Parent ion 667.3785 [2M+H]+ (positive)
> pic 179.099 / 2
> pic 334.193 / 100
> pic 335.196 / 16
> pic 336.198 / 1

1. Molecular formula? C18H24FN3O2
2. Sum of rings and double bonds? 8
3. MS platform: Bruker timsTOF Pro 2
4. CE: 20 eV
5. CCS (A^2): 253.2
